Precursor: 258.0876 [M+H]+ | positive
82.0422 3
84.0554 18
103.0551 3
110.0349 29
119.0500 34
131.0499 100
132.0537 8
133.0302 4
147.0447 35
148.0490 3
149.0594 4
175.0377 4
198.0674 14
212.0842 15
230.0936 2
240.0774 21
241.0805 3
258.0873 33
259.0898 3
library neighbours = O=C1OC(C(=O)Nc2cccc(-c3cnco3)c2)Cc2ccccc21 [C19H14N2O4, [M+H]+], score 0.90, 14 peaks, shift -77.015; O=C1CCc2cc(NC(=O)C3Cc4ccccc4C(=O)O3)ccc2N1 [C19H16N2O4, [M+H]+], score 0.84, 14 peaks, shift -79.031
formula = C13H11N3O3
precursor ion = C13H12N3O3+
groups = lactone, amide, benzene ring, pyrazole
smiles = O=C1OC(C(=O)Nc2cn[nH]c2)Cc2ccccc21
instrument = Bruker timsTOF Pro 2
collision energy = 20 eV
ccs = 169.7
